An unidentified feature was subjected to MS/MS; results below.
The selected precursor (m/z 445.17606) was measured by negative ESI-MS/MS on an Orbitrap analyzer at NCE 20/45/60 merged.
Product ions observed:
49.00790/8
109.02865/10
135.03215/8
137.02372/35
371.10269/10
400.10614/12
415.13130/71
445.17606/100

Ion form [M-H]-; neutral M computed as 445.17606 + 1.0073 = 446.1833.
My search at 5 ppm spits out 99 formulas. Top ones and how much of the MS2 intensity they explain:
C21H27ClN6O3 0.0 ppm, 54%
C18H30N4O7S -0.4 ppm, 54%
C26H26N2O5 -1.9 ppm, 54%
Parsimony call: C26H26N2O5 (-1.9 ppm, RDBE 15) beats C21H27ClN6O3, which covers the fragments equally but needs more heteroatom kinds.
Observed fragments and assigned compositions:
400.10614 C23H16N2O5-, loss of C3H9
371.10269 C22H15N2O4-, loss of C4H10O
These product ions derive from c1c(C(=O)Nc2ccc3c(c2)CCCN3C(=O)c2ccccc2)cc(OC)c(OC)c1OC, molecular formula C26H26N2O5.
